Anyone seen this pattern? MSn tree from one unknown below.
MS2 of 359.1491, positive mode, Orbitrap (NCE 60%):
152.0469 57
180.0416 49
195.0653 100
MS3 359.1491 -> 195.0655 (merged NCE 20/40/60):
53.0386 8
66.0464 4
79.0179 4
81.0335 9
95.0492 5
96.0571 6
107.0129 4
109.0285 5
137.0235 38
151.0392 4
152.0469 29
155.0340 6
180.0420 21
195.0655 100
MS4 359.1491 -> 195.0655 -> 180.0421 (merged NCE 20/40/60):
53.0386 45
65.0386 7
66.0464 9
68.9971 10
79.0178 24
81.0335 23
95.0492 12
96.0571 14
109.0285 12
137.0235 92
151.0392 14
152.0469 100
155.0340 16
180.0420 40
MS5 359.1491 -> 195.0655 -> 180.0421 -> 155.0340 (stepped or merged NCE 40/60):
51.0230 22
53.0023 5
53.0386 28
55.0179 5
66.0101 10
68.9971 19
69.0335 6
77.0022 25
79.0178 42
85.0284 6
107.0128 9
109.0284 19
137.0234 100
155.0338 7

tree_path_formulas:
C20H23O6+ -(C10H12O2)-> C10H11O4+ -(CH3)-> C9H8O4+ -(C2H)-> C7H7O4+
Adduct: [M+H]+
Formula: C20H22O6
Smiles: COc1cc(OC)c(C(=O)C=Cc2ccc(OC)c(OC)c2)c(OC)c1
Name: 3,4,2',4',6'-PENTAMETHOXYCHALCONE
